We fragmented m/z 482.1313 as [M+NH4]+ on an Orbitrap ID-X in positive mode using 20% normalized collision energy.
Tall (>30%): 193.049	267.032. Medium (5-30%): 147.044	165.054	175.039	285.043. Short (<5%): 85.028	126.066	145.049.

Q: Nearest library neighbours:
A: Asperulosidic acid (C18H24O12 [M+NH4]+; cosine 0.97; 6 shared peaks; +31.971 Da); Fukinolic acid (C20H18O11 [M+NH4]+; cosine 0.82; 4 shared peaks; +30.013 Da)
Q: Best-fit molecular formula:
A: C18H24O12S
Q: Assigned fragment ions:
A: 285.043 C12H13O6S+, 267.032 C12H11O5S+, 193.049 C10H9O4+, 175.039 C10H7O3+, 165.054 C9H9O3+, 147.044 C9H7O2+, 85.028 C4H5O2+
Q: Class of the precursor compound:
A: Lipids and lipid-like molecules > Prenol lipids
Q: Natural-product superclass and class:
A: Terpenoids; Monoterpenoids
Q: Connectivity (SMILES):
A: CSC(=O)OCC1=CC(O)C2C(C(=O)O)=COC(OC3OC(CO)C(O)C(O)C3O)C12
Q: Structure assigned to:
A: paederosidic acid
